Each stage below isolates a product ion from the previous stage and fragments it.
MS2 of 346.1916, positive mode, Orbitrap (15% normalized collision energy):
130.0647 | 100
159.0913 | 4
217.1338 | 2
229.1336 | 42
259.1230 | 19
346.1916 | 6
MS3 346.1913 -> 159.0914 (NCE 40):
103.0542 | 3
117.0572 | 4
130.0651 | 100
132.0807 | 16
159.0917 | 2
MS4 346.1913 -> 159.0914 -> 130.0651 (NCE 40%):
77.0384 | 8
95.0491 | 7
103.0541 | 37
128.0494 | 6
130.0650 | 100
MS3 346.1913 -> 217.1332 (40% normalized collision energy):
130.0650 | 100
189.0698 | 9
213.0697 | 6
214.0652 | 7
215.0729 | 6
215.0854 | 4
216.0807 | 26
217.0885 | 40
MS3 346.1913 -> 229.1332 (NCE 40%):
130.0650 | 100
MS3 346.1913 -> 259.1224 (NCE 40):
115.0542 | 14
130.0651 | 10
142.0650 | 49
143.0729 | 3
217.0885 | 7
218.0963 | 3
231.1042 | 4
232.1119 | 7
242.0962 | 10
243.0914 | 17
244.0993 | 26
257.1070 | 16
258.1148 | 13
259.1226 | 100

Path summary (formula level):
C22H24N3O+ -(C12H13NO)-> C10H11N2+ -(CH3N)-> C9H8N+
C22H24N3O+ -(C9H7N)-> C13H17N2O+
C22H24N3O+ -(C8H7N)-> C14H17N2O+
C22H24N3O+ -(C4H9NO)-> C18H15N2+
Which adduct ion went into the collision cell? [M+H]+
Assigned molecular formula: C22H23N3O
Suggested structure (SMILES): CCCC(=O)N(Cc1cccc2[nH]ccc12)Cc1cccc2[nH]ccc12
